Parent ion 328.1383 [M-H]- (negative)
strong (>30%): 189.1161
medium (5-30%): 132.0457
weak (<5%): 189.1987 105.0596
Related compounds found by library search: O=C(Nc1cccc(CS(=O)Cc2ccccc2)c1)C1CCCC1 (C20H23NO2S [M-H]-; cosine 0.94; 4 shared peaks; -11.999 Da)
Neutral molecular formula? C19H23NO2S
Ion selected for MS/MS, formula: C19H22NO2S-
Structure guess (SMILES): CCC(C)C(=O)Nc1cccc(CS(=O)Cc2ccccc2)c1
Exam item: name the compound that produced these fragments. 2-methyl-N-[3-(phenylmethanesulfinylmethyl)phenyl]butanamide
MS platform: Bruker timsTOF Pro 2
Which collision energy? 40 eV
Collision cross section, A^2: 181.6
